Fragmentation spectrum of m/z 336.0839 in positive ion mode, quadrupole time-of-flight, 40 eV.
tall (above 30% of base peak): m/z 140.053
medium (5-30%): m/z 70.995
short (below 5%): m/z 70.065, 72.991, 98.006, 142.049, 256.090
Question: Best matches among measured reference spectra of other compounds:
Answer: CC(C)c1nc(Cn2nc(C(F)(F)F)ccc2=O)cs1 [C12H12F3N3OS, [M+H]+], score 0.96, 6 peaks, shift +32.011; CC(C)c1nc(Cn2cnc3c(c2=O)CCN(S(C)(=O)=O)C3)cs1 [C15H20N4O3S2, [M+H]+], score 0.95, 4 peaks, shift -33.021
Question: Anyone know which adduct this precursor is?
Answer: [M+H]+
Question: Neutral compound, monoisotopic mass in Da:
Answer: 335.0762
Question: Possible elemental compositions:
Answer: C15H17N3O2S2 (+1.2 ppm), C9H23Cl2N5S2 (-1.7 ppm), C11H18Cl2F3N3O (-3.8 ppm), C18H10F5N (+9.8 ppm); 86 CHNOPSFCl formulas within 10 ppm
Question: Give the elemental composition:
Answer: C15H17N3O2S2
Question: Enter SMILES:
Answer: CC(C)c1nc(CN(c2ccc(C#N)cc2)S(C)(=O)=O)cs1
